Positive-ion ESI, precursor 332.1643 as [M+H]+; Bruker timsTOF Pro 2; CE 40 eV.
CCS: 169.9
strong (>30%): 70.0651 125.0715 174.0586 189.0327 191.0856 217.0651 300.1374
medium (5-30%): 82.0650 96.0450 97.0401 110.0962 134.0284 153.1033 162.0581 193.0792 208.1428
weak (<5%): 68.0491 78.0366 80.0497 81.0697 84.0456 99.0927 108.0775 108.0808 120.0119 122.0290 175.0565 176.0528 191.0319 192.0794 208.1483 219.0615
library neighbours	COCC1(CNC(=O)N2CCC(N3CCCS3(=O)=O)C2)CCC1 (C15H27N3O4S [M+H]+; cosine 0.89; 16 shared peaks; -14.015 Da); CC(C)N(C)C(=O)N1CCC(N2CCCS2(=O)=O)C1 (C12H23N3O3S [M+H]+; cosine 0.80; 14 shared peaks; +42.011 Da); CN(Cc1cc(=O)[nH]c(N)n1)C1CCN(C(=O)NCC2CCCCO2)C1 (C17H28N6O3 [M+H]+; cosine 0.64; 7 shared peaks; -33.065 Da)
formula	C14H25N3O4S
rdbe	4
groups	methoxy; sulfonamide; urea; pyrrolidine
smiles	COC1CCCC1NC(=O)N1CCC(N2CCCS2(=O)=O)C1
